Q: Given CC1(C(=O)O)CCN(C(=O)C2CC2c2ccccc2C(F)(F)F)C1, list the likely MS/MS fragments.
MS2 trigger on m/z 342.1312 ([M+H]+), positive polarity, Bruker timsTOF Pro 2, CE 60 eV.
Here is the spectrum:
>30%: [84.082 [C5H10N+] 115.055 144.058 145.045 164.044 165.052 193.046 [C11H7F2O+] 195.043 [C11H6F3+]]
